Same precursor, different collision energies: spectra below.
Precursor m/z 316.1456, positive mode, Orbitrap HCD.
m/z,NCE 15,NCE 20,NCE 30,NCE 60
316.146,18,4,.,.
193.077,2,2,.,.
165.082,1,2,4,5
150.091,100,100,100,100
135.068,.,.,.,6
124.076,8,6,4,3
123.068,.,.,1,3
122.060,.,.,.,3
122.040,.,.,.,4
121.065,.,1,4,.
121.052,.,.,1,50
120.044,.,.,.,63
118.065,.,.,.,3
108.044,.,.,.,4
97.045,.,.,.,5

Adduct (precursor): [M+H]+. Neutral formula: C17H18FN3O2. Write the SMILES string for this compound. COc1ccccc1NC(C)C(=O)NN=Cc1ccc(F)cc1.
